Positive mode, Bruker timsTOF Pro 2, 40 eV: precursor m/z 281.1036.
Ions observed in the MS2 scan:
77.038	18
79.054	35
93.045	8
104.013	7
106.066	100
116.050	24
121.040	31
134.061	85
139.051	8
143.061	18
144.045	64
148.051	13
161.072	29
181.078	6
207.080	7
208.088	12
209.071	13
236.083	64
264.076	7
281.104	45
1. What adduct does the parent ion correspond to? [M+H]+
2. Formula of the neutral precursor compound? C15H12N4O2
3. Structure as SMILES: Cc1cccc2c(Oc3cncc(C(N)=O)c3)ncnc12
